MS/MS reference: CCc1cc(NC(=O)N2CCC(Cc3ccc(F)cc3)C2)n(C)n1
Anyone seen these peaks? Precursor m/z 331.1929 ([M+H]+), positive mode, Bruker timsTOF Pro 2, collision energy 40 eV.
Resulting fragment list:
152.082; 100% "C7H10N3O+" / 124.051; 16% "C5H6N3O+" / 180.119; 6% "C11H15FN+" / 109.045; 3% "C7H6F+" / 81.070; 3%
